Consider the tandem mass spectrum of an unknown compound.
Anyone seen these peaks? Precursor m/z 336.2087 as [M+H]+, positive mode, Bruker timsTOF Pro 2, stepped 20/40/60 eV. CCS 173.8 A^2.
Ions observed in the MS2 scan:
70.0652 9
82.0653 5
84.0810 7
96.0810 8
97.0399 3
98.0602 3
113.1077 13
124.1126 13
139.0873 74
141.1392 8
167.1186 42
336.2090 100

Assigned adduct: [M+H]+. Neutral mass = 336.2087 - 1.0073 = 335.2014 Da.
Elemental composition C18H26FN3O2 (+1.5 ppm, RDBE 7), picked from 20 formulas within 10 ppm.
Reading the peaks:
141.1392 C8H17N2+, loss of C10H10FNO2
124.1126 C8H14N+, loss of C10H13FN2O2
113.1077 C6H13N2+, loss of C12H14FNO2
97.0399 C4H5N2O+, loss of C14H22FNO
96.0810 C6H10N+, loss of C12H17FN2O2
84.0810 C5H10N+, loss of C13H17FN2O2
82.0653 C5H8N+, loss of C13H19FN2O2
70.0652 C4H8N+, loss of C14H19FN2O2; pyrrolinium (proline/pyrrolidine immonium)
Suggested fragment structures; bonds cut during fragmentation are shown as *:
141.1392 *N1CCC(N2CCCC2)C1
124.1126 *CCC(C*)N1CCCC1
84.0810 *C(*)N1CCCC1
82.0653 *C(*)N1CCCC1
Record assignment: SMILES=CC(CNC(=O)N1CCC(N2CCCC2)C1)Oc1ccccc1F; formula=C18H26FN3O2
